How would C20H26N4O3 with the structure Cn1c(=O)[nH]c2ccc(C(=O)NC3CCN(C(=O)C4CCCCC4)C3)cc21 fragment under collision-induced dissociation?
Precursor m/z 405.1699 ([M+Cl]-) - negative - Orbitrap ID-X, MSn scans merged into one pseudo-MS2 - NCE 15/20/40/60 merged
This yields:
above 30% of base peak at m/z 147.0566 [C8H7N2O-],369.1932 [C20H25N4O3-].
5-30% at m/z 132.0330,172.0519 [C9H6N3O-],190.0625 [C9H8N3O2-].
below 5% at m/z 146.0486,200.0830 [C11H10N3O-],206.9721,216.0776 [C11H10N3O2-].
